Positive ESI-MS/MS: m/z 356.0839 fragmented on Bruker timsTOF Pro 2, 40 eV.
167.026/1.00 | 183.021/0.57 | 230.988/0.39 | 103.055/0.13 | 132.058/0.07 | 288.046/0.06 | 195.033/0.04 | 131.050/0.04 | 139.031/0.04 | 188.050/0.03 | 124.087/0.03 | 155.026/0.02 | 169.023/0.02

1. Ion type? [M+H]+
2. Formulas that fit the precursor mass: C15H18ClN3O3S (+2.5 ppm), C10H16ClF2N7OS (-7.7 ppm), C12H19ClF5NOS (-8.4 ppm); 116 CHNOPSFCl formulas within 10 ppm
3. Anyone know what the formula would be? C15H18ClN3O3S
4. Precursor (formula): C15H19ClN3O3S+
5. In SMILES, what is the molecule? CC1Cc2cc(S(=O)(=O)N(C)CCn3cccn3)cc(Cl)c2O1
